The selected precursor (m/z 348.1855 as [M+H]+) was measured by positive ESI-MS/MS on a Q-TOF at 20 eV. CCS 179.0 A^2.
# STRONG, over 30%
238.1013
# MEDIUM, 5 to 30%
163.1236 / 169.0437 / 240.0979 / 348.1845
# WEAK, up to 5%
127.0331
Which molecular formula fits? C17H25N5OS. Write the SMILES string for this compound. CC(=O)N(C)c1nc(CN2CCCC2c2c(C)nn(C)c2C)cs1.
